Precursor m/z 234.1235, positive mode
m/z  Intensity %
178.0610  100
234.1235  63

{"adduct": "[M+H]+", "formula": "C12H15N3O2", "fragments": "178.0610 C8H8N3O2+", "smiles": "CCC(C)n1ncc2c(C(=O)O)cc(C)nc21", "instrument": "Orbitrap ID-X", "collision_energy": "20% (normalized)"}
